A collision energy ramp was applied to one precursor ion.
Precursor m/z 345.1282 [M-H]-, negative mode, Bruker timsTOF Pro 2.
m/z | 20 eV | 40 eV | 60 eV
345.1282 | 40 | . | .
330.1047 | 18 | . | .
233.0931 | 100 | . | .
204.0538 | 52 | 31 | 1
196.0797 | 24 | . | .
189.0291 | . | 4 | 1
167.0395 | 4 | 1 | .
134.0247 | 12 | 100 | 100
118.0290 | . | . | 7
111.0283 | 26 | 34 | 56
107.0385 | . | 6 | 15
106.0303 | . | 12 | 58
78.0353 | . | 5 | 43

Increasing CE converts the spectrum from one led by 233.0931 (C12H13N2O3-) to one led by 134.0247 (C7H4NO2-).
Fragments	330.1047 C17H18N2O3S-; 233.0931 C12H13N2O3-; 204.0538 C10H8N2O3-; 196.0797 C10H14NOS-; 134.0247 C7H4NO2-; 111.0283 C6H7S-; 107.0385 C6H5NO-; 106.0303 C6H4NO-
Formula	C18H22N2O3S
Smiles	C(C)c1ccc(C(=O)N(CC)CC(=O)Nc2ccc(OC)cc2)s1
Name	2-[N-ethyl-1-(5-ethylthiophen-2-yl)formamido]-N-(4-methoxyphenyl)acetamide
